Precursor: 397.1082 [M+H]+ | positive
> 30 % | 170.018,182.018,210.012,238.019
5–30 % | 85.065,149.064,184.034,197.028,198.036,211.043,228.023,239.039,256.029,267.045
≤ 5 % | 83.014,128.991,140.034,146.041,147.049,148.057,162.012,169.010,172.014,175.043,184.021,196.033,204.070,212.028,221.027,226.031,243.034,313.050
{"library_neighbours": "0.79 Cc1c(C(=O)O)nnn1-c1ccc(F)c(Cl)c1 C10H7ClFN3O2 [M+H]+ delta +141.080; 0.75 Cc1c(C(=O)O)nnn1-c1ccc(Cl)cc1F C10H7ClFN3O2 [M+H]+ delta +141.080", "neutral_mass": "396.1001", "formula": "C17H18ClFN4O4", "precursor_ion": "C17H19ClFN4O4+", "fragments": "238.019 C10H6ClFN3O+; 85.065 C5H9O+", "rdbe": "10", "smiles": "Cc1c(C(=O)N(CC(=O)O)C2CCOCC2)nnn1-c1ccc(F)c(Cl)c1", "instrument": "Bruker timsTOF Pro 2", "collision_energy": "40 eV", "ccs": "193.5"}
